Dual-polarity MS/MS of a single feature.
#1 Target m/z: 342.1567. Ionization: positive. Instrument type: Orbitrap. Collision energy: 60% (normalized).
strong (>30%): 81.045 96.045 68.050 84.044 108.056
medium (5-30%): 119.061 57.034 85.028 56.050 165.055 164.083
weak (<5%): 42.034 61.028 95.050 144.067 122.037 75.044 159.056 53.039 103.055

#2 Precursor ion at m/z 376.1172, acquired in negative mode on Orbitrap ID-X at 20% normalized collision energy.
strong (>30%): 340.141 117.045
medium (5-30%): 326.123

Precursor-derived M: 341.1494 from 342.1567 as [M+H]+; 341.1478 from 376.1172 as [M+Cl]-.
- Predicted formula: C17H19N5O3
- Major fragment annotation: from the [M+Cl]- precursor, 340.141 C17H18N5O3-, 326.123 C16H16N5O3-, 117.045 C7H5N2-
- Canonical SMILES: COC(=O)C(C)(Cn1cnc2ccccc21)NC(=O)Cn1cccn1
